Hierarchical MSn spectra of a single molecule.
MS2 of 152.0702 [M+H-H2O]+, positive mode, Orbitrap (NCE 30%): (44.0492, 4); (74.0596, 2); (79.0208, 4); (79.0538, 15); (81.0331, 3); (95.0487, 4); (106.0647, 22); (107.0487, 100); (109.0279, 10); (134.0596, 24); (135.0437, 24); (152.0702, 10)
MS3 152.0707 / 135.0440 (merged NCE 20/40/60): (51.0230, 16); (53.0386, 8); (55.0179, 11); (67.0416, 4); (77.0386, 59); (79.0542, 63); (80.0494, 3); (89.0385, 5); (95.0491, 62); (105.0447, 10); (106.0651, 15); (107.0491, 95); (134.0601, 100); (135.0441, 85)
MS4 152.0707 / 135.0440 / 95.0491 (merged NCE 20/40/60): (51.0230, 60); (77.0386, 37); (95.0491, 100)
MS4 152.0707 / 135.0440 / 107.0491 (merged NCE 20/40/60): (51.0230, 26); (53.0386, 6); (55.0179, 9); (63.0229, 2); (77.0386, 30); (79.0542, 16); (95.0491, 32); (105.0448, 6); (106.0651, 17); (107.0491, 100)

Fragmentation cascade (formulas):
C8H10NO2+, minus H3N gives C8H7O2+, minus C2O gives C6H7O+
C8H10NO2+, minus H3N gives C8H7O2+, minus CO gives C7H7O+
Assigned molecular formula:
C8H11NO3
Which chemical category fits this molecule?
Benzenediols
Biosynthetic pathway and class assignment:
Alkaloids / Tyrosine alkaloids
Translate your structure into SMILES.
NCC(O)c1ccc(O)c(O)c1
Identify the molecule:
norepinephrine
Occurrence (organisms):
Vicia faba, Portulaca oleracea and 2 more
